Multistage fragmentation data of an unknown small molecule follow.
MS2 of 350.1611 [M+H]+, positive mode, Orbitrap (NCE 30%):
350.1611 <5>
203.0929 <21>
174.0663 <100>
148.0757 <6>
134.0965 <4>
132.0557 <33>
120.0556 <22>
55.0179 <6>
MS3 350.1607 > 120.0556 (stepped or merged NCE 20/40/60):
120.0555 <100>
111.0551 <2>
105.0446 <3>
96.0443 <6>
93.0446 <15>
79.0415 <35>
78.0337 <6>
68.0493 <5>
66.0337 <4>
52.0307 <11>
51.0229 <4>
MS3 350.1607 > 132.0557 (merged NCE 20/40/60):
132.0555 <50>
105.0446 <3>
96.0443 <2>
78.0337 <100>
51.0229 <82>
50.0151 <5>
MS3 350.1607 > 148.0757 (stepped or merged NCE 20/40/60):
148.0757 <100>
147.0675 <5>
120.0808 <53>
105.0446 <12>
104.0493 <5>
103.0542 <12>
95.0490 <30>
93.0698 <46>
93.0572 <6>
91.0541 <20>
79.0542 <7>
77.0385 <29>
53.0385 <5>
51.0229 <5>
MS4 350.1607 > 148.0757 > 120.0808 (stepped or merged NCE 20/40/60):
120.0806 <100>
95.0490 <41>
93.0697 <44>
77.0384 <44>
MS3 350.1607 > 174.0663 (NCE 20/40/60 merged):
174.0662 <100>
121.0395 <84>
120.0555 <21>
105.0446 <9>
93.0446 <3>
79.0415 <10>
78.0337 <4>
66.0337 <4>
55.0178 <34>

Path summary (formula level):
C19H20N5O2+ -(C13H14N2O2)-> C6H6N3+
C19H20N5O2+ -(C12H14N2O2)-> C7H6N3+
C19H20N5O2+ -(C10H10N4O)-> C9H10NO+ -(CO)-> C8H10N+
C19H20N5O2+ -(C10H12N2O)-> C9H8N3O+
Formula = C19H19N5O2
Smiles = Cc1ccc(NC(=O)N2CC(c3nc(-c4cccnc4)no3)C2)cc1C
